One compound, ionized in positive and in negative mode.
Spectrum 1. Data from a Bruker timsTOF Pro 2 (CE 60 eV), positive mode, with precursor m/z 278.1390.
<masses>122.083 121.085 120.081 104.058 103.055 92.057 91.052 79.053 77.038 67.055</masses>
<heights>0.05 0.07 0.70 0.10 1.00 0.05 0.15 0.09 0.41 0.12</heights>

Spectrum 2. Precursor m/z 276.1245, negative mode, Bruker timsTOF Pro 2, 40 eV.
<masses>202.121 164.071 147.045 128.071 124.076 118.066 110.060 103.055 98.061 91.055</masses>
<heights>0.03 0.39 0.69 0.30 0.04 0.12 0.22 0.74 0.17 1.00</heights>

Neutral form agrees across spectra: 277.1317 from 278.1390 as [M+H]+, 277.1318 from 276.1245 as [M-H]-.
- What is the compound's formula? C15H19NO4
- Product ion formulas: from the [M+H]+ precursor, 120.081 C8H10N+; 103.055 C8H7+; 79.053 C6H7+; 77.038 C6H5+; 67.055 C5H7+
- Identify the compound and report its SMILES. O=C(NC(Cc1ccccc1)C(=O)O)C1CCOCC1
